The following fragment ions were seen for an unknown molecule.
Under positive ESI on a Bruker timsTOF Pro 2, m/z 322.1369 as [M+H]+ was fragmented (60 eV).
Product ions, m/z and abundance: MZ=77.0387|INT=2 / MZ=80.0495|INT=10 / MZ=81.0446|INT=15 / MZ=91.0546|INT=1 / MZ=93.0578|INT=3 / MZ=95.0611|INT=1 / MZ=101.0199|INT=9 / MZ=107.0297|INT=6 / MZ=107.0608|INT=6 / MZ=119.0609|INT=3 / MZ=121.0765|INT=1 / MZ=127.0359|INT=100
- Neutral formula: C16H17F2N3O2
- Connectivity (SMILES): O=C(NCc1cc(F)ccc1F)C1CCCOC1c1cn[nH]c1
